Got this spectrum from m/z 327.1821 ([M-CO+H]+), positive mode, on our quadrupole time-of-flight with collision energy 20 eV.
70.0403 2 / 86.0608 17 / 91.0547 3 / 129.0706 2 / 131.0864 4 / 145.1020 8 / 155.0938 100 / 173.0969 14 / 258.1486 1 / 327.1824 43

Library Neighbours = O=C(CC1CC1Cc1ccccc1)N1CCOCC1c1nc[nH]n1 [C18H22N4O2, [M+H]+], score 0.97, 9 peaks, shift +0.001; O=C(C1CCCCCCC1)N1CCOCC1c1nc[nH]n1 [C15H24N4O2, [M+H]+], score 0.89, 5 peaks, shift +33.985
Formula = C19H22N4O3
Fragments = 155.0938 C6H11N4O+, 131.0864 C10H11+, 86.0608 C4H8NO+
Groups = amide; benzene ring; furan
Smiles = Cc1cc2cc(C(=O)N(C)CC3OCCC3c3ncn[nH]3)oc2cc1C
